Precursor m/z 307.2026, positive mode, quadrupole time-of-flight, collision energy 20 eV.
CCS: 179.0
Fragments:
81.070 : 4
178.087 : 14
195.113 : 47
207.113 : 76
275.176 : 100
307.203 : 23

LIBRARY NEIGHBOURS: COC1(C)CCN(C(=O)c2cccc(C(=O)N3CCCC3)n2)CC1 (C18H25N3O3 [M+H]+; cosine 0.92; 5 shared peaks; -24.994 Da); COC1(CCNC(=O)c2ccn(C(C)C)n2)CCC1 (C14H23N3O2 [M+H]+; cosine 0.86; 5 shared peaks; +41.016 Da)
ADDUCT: [M+H]+
NEUTRAL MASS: 306.1943
CANDIDATE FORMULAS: C10H26N8OS (+1.0 ppm), C17H26N2O3 (+3.2 ppm), C15H23FN6 (-4.9 ppm), C17H26F4 (-5.7 ppm), C22H26O (-9.9 ppm); 15 CHNOPSFCl formulas within 10 ppm
FORMULA: C17H26N2O3
FRAGMENTS: 275.176 C16H23N2O2+, 207.113 C11H15N2O2+, 195.113 C10H15N2O2+, 178.087 C10H12NO2+, 81.070 C6H9+
SMILES: COC1(C)CCN(C(=O)c2coc(C3CCCCC3)n2)CC1
